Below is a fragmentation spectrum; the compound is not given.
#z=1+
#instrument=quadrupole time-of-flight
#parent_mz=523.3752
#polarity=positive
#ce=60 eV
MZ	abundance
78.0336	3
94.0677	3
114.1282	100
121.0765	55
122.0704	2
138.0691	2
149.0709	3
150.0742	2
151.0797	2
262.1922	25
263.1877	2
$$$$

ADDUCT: [2M+H]+
FORMULA: C15H23N3O
SMILES: C(C)C1(CC)CN(C(=O)C2CCc3cn[nH]c3C2)C1
